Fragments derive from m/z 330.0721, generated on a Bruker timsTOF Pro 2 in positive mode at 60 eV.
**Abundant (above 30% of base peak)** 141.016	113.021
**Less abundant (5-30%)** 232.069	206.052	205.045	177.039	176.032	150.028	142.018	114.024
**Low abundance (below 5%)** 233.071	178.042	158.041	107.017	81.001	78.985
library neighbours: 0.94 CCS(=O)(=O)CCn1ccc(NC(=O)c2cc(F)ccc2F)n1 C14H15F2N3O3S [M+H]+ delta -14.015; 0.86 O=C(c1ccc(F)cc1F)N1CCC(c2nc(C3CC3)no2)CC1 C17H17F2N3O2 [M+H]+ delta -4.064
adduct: [M+H]+
formula: C13H13F2N3O3S
fragments: 232.069 C12H8F2N3+; 206.052 C10H6F2N3+; 141.016 C7H3F2O+; 113.021 C6H3F2+; 81.001 CH5O2S+; 78.985 CH3O2S+
smiles: CS(=O)(=O)CCn1ccc(NC(=O)c2ccc(F)c(F)c2)n1
